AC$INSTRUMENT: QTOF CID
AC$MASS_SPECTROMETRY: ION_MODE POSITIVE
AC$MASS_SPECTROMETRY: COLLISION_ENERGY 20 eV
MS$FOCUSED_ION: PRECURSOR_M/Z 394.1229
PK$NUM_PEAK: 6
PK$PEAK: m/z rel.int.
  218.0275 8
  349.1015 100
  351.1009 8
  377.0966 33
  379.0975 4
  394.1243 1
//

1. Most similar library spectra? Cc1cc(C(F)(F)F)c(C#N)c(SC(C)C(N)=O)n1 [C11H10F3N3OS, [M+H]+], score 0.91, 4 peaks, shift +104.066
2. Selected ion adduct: [M+H]+
3. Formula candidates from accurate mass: C11H20N7O7P (-1.4 ppm), C21H19N3O3S (+2.3 ppm), C21H22ClF2NS (+6.8 ppm), C20H18F3NO4 (-8.1 ppm); 147 CHNOPSFCl formulas within 10 ppm
4. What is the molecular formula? C21H19N3O3S
5. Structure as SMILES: c1ccc2c(c1)CN(C(=O)c1csc(-c3ccc(OC)cc3)n1)C(C(N)=O)C2
